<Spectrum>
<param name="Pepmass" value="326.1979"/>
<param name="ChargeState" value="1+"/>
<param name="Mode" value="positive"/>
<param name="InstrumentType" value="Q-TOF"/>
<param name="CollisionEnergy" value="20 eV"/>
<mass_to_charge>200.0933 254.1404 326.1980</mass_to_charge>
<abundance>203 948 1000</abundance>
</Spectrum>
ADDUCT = [M+H]+
NEUTRAL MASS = 325.1903
CANDIDATE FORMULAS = C18H23N5O (+1.1 ppm), C16H28N3O2P (-4.0 ppm), C14H29ClFN3O2 (-8.0 ppm), C15H27N5OS (-9.2 ppm); 22 CHNOPSFCl formulas within 10 ppm
FORMULA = C18H23N5O
FRAGMENTS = 254.1404 C14H16N5+; 200.0933 C10H10N5+
NAME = 4-cyclobutoxy-1-[4-(pyrazin-2-yl)pyrimidin-2-yl]azepane
SMILES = c1cnc(-c2ccnc(N3CCCC(OC4CCC4)CC3)n2)cn1
